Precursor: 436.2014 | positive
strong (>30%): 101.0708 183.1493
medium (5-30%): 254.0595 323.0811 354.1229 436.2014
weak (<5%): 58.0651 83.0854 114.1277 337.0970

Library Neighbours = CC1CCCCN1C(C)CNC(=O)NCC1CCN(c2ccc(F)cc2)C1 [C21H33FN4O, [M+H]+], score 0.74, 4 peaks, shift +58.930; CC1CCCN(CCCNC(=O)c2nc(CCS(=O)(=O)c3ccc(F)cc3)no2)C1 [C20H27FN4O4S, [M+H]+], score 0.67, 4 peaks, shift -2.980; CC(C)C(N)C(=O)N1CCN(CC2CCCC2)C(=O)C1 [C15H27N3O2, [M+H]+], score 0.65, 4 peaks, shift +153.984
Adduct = [M+H]+
Neutral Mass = 435.1940
Candidate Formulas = C20H35ClNO5P (0.0 ppm), C20H29N5O4S (+0.2 ppm), C23H26ClN7 (+0.7 ppm), C13H32ClFN7O4P (+3.5 ppm); 70 CHNOPSFCl formulas within 5 ppm
Formula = C20H29N5O4S
Smiles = N(C)(CCNC(=O)c1nnc(-c2ccc(S(=O)(=O)N(C)C)cc2)o1)C1CCCCC1
Name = N-{2-[CYCLOHEXYL(METHYL)AMINO]ETHYL}-5-[4-(DIMETHYLSULFAMOYL)PHENYL]-1,3,4-OXADIAZOLE-2-CARBOXAMIDE
Instrument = Orbitrap ID-X
Collision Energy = 30% (normalized)
